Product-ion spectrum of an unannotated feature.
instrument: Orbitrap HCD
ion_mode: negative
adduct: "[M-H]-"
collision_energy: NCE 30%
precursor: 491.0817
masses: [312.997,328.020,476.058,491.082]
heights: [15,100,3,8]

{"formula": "C22H20O13", "name": "3,3'-Di-O-Methylellagic Acid 4'-Glucoside", "smiles": "COc1c(O)cc2c(=O)oc3c(OC)c(OC4OC(CO)C(O)C(O)C4O)cc4c(=O)oc1c2c34", "reported_from": "Tamarix senegalensis, Tamarix nilotica, among others"}
